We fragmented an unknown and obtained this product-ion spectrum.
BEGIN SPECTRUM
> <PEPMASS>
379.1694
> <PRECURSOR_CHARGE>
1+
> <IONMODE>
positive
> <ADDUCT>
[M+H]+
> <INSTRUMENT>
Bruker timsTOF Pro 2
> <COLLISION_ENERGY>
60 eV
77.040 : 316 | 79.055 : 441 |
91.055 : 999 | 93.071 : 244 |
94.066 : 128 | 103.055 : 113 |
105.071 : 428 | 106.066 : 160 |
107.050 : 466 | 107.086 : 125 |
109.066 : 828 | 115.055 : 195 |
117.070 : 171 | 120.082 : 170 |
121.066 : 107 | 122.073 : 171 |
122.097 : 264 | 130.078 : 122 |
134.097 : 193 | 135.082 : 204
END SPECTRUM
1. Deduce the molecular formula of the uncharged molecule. C19H26N2O4S
2. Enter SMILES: CCc1ccc(C2CCCCN2CCOc2ccc(S(N)(=O)=O)cc2)o1
